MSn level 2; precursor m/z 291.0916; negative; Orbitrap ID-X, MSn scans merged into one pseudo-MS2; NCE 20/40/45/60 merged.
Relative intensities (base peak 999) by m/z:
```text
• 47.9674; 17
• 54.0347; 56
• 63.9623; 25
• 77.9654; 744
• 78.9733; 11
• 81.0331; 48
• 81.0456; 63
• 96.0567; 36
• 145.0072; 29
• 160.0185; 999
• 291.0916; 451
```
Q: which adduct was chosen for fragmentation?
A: [M-H]-
Q: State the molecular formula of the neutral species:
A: C13H16N4O2S
Q: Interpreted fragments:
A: 160.0185 C4H6N3O2S-, 81.0456 C4H5N2-, 77.9654 NO2S-
Q: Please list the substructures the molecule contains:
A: primary amine; sulfonamide; benzene ring; pyrazole
Q: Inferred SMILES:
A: c1ccc2c(c1)CC(NS(=O)(=O)c1ccnn1C)C2N
